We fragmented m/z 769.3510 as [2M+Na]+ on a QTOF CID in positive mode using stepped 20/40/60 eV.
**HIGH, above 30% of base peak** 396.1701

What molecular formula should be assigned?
C20H24FN3O3
What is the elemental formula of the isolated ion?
C40H48F2N6NaO6+
